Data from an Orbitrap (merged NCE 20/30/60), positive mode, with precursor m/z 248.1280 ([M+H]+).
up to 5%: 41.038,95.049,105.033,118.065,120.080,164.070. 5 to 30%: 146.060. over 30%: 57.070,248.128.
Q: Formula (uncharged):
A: C14H17NO3
Q: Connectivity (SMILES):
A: CC(C)(C)C(=O)N1CCc2cc(C(=O)O)ccc21
